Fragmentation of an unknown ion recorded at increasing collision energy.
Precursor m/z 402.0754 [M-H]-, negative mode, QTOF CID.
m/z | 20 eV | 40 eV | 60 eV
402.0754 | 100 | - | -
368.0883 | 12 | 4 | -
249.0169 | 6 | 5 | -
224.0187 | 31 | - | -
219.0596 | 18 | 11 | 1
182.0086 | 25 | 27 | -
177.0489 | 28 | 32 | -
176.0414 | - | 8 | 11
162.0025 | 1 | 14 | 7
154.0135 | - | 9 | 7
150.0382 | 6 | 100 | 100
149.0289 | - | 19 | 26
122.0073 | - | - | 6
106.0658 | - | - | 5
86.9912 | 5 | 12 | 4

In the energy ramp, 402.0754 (C19H17FN3O2S2-) starts as the base peak and 150.0382 (C8H8NS-) ends as it.
{"formula": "C19H18FN3O2S2", "smiles": "O=C(CSCc1nc2sc3c(c2c(=O)[nH]1)CCCC3)Nc1ccc(F)cc1"}
